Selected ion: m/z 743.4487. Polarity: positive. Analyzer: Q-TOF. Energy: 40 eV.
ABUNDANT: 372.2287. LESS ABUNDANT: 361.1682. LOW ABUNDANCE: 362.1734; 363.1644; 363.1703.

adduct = [2M+H]+
formula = C21H29N3O3
